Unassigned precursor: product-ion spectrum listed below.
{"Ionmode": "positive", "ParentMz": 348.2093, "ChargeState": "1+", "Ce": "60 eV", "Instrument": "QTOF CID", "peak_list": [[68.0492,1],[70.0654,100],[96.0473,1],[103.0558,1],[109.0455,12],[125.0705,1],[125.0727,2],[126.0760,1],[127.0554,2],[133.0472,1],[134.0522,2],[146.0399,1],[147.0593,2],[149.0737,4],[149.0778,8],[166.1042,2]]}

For [M+H]+ the neutral molecule weighs 348.2093 - 1.0073 = 347.2020.
Formula: C19H26FN3O2, +3.2 ppm, RDBE 8 (one of 27 candidates at 10 ppm).
Major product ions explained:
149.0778 C10H10F+, loss of C9H17N3O2
109.0455 C7H6F+, loss of C12H21N3O2; fluorobenzyl
70.0654 C4H8N+, loss of C15H19FN2O2; pyrrolinium (proline/pyrrolidine immonium)
Final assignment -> (2S)-2-[3-(4-fluorophenyl)pyrrolidine-1-carbonyl]-N-(propan-2-yl)pyrrolidine-1-carboxamide, C19H26FN3O2, O=C(NC(C)C)N1CCCC1C(=O)N1CCC(c2ccc(F)cc2)C1
